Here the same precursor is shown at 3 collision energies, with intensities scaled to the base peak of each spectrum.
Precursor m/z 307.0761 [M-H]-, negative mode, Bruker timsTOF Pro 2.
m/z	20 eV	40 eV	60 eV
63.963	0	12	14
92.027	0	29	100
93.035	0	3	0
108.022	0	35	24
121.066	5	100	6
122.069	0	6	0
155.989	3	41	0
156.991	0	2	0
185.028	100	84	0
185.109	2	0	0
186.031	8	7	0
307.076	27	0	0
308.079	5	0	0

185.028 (C8H9O3S-) rules the low-energy spectrum, and 92.027 (C6H4O-) rules the high-energy one.
FRAGMENTS: 185.028 C8H9O3S-; 121.066 C8H9O-; 92.027 C6H4O-; 63.963 O2S-
FORMULA: C14H16N2O4S
SMILES: CCOc1ccc(S(=O)(=O)Nc2nocc2C2CC2)cc1
